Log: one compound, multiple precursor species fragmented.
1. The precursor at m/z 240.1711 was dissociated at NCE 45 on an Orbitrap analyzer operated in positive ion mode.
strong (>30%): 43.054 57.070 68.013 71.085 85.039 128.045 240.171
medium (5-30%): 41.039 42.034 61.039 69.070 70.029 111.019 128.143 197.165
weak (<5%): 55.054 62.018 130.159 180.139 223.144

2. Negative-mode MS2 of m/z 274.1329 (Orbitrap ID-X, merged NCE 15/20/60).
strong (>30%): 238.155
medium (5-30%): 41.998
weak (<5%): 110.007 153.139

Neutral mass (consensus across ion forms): 239.1638 from 240.1711 as [M+H]+, 239.1635 from 274.1329 as [M+Cl]-
{"formula": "C12H21N3O2", "fragments": "from the [M+Cl]- precursor, 238.155 C12H20N3O2-, 41.998 CNO-", "class": "Diazines / Pyrimidines and pyrimidine derivatives", "smiles": "CCCCCCCCNc1cc(=O)[nH]c(=O)[nH]1"}
